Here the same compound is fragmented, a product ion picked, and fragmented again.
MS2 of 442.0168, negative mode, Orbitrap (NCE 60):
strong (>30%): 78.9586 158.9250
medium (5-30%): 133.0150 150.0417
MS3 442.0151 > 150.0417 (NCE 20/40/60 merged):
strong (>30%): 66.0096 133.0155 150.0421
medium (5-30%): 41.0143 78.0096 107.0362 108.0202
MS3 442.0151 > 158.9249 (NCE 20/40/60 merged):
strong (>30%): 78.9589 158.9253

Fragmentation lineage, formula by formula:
C10H14N5O11P2- -(C5H10O10P2)-> C5H4N5O-
C10H14N5O11P2- -(C10H13N5O5)-> HO6P2-
1. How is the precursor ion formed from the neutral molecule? [M-H]-
2. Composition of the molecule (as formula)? C10H15N5O11P2
3. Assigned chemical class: Purine ribonucleotides
4. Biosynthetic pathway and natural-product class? Carbohydrates > Nucleosides > Purine nucleos(t)ides
5. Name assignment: Guanosine Diphosphate
6. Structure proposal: Nc1nc(=O)c2ncn(C3OC(COP(=O)(O)OP(=O)(O)O)C(O)C3O)c2[nH]1
